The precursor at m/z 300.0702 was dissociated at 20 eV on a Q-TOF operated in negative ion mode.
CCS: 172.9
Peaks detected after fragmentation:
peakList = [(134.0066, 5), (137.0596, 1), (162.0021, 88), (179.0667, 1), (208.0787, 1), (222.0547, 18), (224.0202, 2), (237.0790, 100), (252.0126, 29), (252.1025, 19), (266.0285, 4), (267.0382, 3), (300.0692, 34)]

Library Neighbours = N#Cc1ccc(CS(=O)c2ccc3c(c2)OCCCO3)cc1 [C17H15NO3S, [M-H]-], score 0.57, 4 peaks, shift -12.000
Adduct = [M-H]-
Formula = C16H15NO3S
Precursor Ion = C16H14NO3S-
Smiles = COc1ccc(S(=O)Cc2ccc(C#N)cc2)cc1OC
